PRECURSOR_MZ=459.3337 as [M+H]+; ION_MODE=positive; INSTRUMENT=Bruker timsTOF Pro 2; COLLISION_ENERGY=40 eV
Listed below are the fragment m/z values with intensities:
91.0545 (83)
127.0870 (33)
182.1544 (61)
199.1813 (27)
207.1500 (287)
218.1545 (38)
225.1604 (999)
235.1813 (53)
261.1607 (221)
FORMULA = C26H42N4O3
GROUPS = alcohol; tertiary amine; urea; benzene ring; piperidine; morpholine
SMILES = CCC(NC(=O)NC1CCN(C2CCCCC2O)CC1)C1CN(Cc2ccccc2)CCO1
NAME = 1-[1-(4-benzylmorpholin-2-yl)propyl]-3-[1-(2-hydroxycyclohexyl)piperidin-4-yl]urea
